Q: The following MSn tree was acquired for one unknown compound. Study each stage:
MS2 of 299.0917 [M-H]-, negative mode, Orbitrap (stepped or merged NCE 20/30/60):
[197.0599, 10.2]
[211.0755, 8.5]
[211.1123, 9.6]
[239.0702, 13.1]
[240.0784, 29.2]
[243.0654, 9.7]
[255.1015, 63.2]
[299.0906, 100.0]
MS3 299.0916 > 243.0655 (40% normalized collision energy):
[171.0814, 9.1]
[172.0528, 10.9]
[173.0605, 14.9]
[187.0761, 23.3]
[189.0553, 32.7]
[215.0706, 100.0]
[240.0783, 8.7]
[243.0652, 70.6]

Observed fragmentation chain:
C17H15O5- -(C3H4O)-> C14H11O4-
Identify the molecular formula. C17H16O5. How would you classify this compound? Phenylpropanoids and polyketides / Depsides and depsidones. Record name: 3,9-dihydroxy-1,4,7,10-tetramethylbenzo[b][1,4]benzodioxepin-6-one. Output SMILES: Cc1cc(O)c(C)c2c1Oc1c(C)c(O)cc(C)c1C(=O)O2.
